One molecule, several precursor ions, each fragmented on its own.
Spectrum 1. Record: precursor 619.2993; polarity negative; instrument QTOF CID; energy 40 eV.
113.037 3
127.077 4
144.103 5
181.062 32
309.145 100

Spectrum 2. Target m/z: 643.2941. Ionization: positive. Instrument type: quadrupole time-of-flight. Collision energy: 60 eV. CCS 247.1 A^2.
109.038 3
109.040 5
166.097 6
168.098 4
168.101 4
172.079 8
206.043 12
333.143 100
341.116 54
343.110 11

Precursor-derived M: 310.1533 from 619.2993 as [2M-H]-; 310.1524 from 643.2941 as [2M+Na]+.
Formula	C15H22N2O5
Fragments	from the [2M-H]- precursor, 309.145 C15H21N2O5-, 181.062 C8H9N2O3-, 144.103 C7H14NO2-, 127.077 C7H11O2-
Smiles	C(=O)(O)C(CNC(=O)C(C)NC(=O)c1ccco1)CC(C)C
